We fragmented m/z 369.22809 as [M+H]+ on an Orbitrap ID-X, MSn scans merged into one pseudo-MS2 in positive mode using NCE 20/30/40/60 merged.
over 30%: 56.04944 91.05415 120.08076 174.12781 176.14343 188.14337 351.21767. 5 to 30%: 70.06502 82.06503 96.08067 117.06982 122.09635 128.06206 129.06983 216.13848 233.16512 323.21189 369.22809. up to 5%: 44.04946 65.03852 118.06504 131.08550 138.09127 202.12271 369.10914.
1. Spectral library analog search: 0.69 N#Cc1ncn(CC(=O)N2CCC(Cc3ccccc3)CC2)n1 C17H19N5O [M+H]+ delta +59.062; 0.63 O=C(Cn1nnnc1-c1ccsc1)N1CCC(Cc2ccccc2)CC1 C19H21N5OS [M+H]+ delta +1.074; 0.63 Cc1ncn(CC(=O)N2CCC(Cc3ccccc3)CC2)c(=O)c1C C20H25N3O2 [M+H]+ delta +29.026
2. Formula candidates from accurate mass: C11H26F2N10O2 (0.0 ppm), C21H28N4O2 (-1.1 ppm), C12H30FN8O2P (-1.4 ppm), C18H37FO2S2 (-3.0 ppm), C15H33ClN4O4 (+4.8 ppm); 20 CHNOPSFCl formulas within 5 ppm
3. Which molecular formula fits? C21H28N4O2
4. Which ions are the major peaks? 188.14337 C13H18N+, 176.14343 C12H18N+, 174.12781 C12H16N+
5. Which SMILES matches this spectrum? O=C(Cn1cc(CC2(O)CCC2)nn1)N1CCC(Cc2ccccc2)CC1
